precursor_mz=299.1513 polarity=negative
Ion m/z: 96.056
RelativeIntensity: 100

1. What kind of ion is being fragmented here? [M-H]-
2. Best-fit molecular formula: C16H20N4O2
3. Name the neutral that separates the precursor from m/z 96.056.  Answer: C12H13NO2
4. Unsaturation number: 9
5. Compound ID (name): N-(3-acetylphenyl)-3-(3,5-dimethyl-1H-1,2,4-triazol-1-yl)butanamide
6. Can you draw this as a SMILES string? CC(=O)c1cccc(NC(=O)CC(C)n2nc(C)nc2C)c1
7. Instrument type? Orbitrap ID-X
8. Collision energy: NCE 60
